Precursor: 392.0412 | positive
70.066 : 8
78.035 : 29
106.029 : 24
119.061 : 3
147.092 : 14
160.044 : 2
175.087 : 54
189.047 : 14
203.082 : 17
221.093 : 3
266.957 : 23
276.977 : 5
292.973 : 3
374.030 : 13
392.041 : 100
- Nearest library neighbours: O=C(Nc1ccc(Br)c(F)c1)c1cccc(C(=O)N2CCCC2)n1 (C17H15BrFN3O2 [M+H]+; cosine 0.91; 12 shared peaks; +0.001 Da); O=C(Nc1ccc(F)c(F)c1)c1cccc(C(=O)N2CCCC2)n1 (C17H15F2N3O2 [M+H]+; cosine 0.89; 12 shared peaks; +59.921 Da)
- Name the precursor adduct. [M+H]+
- Proposed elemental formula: C17H15BrFN3O2
- Precursor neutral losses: H2O (water) to 374.030
- Peaks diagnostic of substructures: 70.066 = pyrrolinium (proline/pyrrolidine immonium)
- What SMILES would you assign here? O=C(Nc1ccc(F)cc1Br)c1cccc(C(=O)N2CCCC2)n1
- Instrument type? Bruker timsTOF Pro 2
- Which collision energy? 20/40/60 eV combined
- Collision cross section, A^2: 183.4
